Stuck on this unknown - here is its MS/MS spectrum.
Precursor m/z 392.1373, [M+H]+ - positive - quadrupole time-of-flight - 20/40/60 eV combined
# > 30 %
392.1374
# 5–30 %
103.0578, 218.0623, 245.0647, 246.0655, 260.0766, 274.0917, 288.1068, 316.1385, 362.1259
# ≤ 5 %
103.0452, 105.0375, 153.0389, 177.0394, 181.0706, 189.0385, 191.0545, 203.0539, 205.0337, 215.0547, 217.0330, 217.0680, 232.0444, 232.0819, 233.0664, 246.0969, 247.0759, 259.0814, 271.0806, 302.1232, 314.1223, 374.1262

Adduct [M+H]+ -> M = 392.1373 - 1.0073 = 391.1300 Da
Formula: C15H20F3N5O2S, +2.7 ppm, RDBE 7 (one of 129 candidates at 10 ppm).
Observed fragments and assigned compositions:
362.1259 C14H19F3N5OS+, loss of formaldehyde (CH2O)
316.1385 C13H17F3N5O+, loss of C2H4OS
302.1232 C12H15F3N5O+, loss of C3H6OS
288.1068 C11H13F3N5O+, loss of C4H8OS
274.0917 C10H11F3N5O+, loss of C5H10OS
245.0647 C9H8F3N4O+, loss of C6H13NOS
103.0578 C5H11S+, loss of C10H10F3N5O2
This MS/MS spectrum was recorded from O(CC)c1cc(CN2CCS(=O)CC(C)C2)nc2nc(C(F)(F)F)nn12, which has the formula C15H20F3N5O2S.
